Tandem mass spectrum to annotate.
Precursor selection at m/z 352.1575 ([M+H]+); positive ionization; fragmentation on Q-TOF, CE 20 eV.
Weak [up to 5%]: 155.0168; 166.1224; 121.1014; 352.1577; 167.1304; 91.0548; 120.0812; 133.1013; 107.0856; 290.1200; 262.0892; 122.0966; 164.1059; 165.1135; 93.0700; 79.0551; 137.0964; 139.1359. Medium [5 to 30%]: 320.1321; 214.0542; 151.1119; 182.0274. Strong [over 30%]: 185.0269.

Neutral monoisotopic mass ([M+H]+): 352.1575 - 1.0073 = 351.1502 Da
Of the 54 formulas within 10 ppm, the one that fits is C18H25NO4S (-0.6 ppm, RDBE 7).
Identify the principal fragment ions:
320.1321 C17H22NO3S+, loss of methanol (CH4O)
214.0542 C9H12NO3S+, loss of C9H14O
185.0269 C8H9O3S+, loss of C10H17NO
182.0274 C8H8NO2S+, loss of C10H18O2
151.1119 C10H15O+, loss of C8H11NO3S
Candidate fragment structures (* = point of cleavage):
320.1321 *Cc1ccccc1S(=O)(=O)N1CC2(CCOCC2)C1C1CC1
214.0542 *CN(*)S(=O)(=O)c1ccccc1COC
185.0269 *S(=O)(=O)c1ccccc1COC
151.1119 *CC1(C(*)C2CC2)CCOCC1
It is 1-cyclopropyl-2-[2-(methoxymethyl)benzenesulfonyl]-7-oxa-2-azaspiro[3.5]nonane, C18H25NO4S; SMILES string COCc1ccccc1S(=O)(=O)N1CC2(CCOCC2)C1C1CC1.
